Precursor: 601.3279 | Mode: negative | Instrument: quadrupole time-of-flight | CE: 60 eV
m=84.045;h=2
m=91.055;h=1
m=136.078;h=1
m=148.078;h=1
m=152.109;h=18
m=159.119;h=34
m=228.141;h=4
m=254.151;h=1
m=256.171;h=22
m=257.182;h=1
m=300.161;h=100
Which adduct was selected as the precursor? [2M-H]-
Which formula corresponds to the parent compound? C18H23NO3
Annotate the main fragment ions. 300.161 C18H22NO3-, 256.171 C17H22NO-, 228.141 C15H18NO-, 159.119 C12H15-, 152.109 C9H14NO-
Canonical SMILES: O=C(O)CC(c1ccccc1)C1CCN(C(=O)C2CC2)CC1
